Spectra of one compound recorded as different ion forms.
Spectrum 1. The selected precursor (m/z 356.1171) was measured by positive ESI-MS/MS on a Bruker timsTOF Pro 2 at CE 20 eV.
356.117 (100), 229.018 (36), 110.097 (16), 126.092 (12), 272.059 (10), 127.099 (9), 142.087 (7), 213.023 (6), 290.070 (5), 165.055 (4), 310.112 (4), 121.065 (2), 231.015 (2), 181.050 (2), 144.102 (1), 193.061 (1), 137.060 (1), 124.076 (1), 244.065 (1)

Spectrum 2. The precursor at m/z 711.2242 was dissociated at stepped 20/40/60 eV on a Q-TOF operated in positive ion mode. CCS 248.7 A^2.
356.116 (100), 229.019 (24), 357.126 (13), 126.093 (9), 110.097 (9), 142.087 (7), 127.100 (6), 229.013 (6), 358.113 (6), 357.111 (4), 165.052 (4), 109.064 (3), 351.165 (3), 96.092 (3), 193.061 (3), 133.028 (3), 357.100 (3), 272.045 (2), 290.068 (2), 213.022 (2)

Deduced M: 355.1098 from 356.1171 as [M+H]+, 355.1085 from 711.2242 as [2M+H]+.
formula: C16H21NO6S
fragments: from the [2M+H]+ precursor, 356.116 C16H22NO6S+, 127.100 C7H13NO+, 126.093 C7H12NO+, 110.097 C7H12N+, 109.064 C7H9O+
smiles: COc1ccc(S(=O)(=O)N2CCOC3CCCC32)cc1CC(=O)O
